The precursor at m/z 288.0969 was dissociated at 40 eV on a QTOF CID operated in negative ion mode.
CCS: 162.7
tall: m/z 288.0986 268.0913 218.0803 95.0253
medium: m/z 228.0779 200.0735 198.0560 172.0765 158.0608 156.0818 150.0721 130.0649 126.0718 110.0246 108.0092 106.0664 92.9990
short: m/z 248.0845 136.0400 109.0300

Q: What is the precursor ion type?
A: [M-H]-
Q: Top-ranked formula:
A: C12H14F3N3O2
Q: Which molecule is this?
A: 6-[2,2-dimethyl-3-(trifluoromethyl)pyrrolidine-1-carbonyl]-2,3-dihydropyridazin-3-one
Q: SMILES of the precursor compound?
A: c1(=O)ccc(C(=O)N2CCC(C(F)(F)F)C2(C)C)n[nH]1
